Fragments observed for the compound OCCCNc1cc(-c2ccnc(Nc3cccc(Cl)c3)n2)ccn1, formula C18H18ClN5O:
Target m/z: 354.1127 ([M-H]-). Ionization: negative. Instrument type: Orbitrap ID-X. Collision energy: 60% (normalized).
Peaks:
# abundant [30-100%]
151.0061, 254.0484, 267.0415, 269.0593, 281.0468, 294.0542, 295.0620, 296.0700, 308.0691
